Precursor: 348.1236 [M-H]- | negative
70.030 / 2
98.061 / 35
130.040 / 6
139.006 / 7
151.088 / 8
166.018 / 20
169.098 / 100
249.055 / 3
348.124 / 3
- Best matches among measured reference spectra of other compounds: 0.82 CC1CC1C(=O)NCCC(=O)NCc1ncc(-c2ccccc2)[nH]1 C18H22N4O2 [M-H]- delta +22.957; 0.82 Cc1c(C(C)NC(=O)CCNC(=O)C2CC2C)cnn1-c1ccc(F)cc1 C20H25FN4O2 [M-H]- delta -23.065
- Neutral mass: 349.1306
- Based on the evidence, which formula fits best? C16H20ClN5O2
- Annotated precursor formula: C16H19ClN5O2-
- What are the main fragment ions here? 169.098 C8H13N2O2-, 166.018 C7H5ClN3-, 98.061 C5H8NO-
- Deduced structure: O=C(CCNC(=O)C1CCC1)NCCc1cnc2c(Cl)cnn2c1
- Which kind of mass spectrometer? Bruker timsTOF Pro 2
- Collision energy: stepped 20/40/60 eV
- CCS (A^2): 186.3
